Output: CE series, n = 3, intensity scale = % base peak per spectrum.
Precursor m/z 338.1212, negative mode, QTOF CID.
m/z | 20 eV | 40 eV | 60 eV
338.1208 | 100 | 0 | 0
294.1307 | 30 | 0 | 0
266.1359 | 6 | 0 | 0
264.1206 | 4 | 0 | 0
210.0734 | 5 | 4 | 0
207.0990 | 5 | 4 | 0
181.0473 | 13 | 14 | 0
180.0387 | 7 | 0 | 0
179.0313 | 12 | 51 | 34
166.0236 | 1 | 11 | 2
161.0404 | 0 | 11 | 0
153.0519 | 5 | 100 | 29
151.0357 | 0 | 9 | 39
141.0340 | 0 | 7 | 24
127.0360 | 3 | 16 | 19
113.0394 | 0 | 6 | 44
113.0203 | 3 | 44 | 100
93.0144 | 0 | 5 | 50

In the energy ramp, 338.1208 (C17H18F2NO4-) starts as the base peak and 113.0203 (C6H3F2-) ends as it.
Q: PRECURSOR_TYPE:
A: [M-H]-
Q: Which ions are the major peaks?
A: 294.1307 C16H18F2NO2-; 181.0473 C10H7F2O-; 179.0313 C10H5F2O-; 166.0236 C9H4F2O-; 161.0404 C10H6FO-; 153.0519 C9H7F2-; 151.0357 C9H5F2-; 141.0340 C10H5O-
Q: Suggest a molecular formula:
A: C17H19F2NO4
Q: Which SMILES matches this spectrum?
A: O=C(O)CN(C(=O)C1CC1c1ccc(F)c(F)c1)C1CCOCC1
